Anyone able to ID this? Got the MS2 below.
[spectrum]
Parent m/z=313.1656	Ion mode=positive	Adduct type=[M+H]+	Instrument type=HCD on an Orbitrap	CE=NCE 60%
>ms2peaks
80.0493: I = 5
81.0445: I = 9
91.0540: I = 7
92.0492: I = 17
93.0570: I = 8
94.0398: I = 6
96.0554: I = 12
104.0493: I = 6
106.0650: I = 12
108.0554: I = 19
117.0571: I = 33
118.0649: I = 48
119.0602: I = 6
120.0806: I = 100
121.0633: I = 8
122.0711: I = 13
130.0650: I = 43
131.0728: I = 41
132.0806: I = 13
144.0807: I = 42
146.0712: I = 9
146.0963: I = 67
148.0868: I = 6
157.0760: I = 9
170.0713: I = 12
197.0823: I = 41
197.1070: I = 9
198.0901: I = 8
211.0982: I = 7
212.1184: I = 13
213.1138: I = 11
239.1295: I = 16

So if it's [M+H]+, the molecule itself is 313.1656 - 1.0073 = 312.1583 Da.
A 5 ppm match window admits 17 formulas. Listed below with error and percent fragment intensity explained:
C17H20N4O2 -1.0 ppm, 97%
C10H17FN10O +4.0 ppm, 85%
C14H21FN4O3 -4.6 ppm, 84%
The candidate C17H20N4O2 wins on explained fragment intensity; error -1.0 ppm, RDBE 10.
Annotated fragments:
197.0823 C11H9N4+, loss of C6H12O2
146.0963 C10H12N+, loss of C7H9N3O2
144.0807 C10H10N+, loss of C7H11N3O2
131.0728 C9H9N+, loss of C8H12N3O2
130.0650 C9H8N+, loss of C8H13N3O2
120.0806 C8H10N+, loss of C9H11N3O2
118.0649 C8H8N+, loss of C9H13N3O2
Conclusion: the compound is CCOC(=O)c1nccc(N2CCCC(c3ccncc3)C2)n1, formula C17H20N4O2.
